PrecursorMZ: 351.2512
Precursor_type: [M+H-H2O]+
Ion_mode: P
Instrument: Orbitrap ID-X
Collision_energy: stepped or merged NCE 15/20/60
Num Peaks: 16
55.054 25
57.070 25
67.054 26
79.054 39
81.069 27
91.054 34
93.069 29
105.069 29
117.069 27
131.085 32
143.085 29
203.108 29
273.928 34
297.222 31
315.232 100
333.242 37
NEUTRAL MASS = 368.2563
PRECURSOR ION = C21H35O4+
FRAGMENTS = 333.242 C21H33O3+, 143.085 C11H11+, 131.085 C10H11+, 105.069 C8H9+, 93.069 C7H9+, 91.054 C7H7+, 81.069 C6H9+, 79.054 C6H7+
NEUTRAL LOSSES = H2O (water) to 333.242
DIAGNOSTIC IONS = 57.070 = butyl cation
FORMULA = C21H36O5
RDBE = 4
CLASS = Eicosanoids
GROUPS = carboxylic acid; alcohol
NAME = Carboprost
SMILES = CCCCCC(C)(O)C=CC1C(O)CC(O)C1CC=CCCCC(=O)O
